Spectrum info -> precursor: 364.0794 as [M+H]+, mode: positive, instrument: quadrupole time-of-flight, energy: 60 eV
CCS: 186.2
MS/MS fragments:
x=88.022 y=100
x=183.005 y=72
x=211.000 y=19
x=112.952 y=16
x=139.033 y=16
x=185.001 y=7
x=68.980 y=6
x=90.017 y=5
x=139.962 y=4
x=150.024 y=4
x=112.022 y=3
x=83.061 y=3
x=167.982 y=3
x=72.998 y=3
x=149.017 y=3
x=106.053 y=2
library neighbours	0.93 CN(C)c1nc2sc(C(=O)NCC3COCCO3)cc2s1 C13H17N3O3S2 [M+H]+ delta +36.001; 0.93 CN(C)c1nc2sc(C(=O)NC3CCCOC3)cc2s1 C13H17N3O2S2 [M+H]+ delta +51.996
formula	C16H17N3O3S2
fragments	211.000 C8H7N2OS2+; 183.005 C7H7N2S2+; 139.962 C5H2NS2+
smiles	COc1ccc(OC)c(NC(=O)c2cc3sc(N(C)C)nc3s2)c1
name	N-(2,5-dimethoxyphenyl)-2-(dimethylamino)thieno[2,3-d][1,3]thiazole-5-carboxamide
